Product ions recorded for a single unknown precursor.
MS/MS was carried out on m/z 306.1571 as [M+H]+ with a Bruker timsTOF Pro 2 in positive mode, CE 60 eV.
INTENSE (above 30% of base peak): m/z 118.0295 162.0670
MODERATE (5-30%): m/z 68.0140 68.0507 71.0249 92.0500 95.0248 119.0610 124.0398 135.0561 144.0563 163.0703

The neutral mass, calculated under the [M+H]+ assumption, is 306.1571 - 1.0073 = 305.1498 Da.
Got 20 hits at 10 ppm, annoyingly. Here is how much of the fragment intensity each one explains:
C11H20FN5O4 -0.4 ppm, 100%
C14H19N5O3 +3.4 ppm, 100%
C19H19N3O -9.8 ppm, 93%
Fragment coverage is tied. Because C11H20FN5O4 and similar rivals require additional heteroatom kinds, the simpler C14H19N5O3 is chosen (+3.4 ppm; RDBE 8).
Top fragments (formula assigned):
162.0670 C8H8N3O+, loss of C6H12N2O2
135.0561 C7H7N2O+, loss of C7H13N3O2
119.0610 C7H7N2+, loss of C7H13N3O3
118.0295 C7H4NO+, loss of C7H16N4O2
95.0248 C4H3N2O+, loss of C10H17N3O2
71.0249 C2H3N2O+, loss of C12H17N3O2
68.0507 C4H6N+, loss of C10H14N4O3
Interpreted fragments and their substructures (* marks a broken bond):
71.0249 *c1nnc(*)o1
Annotation: CCOc1cc(N2CC(OC)CC2c2nnc(C)o2)ncn1, C14H19N5O3
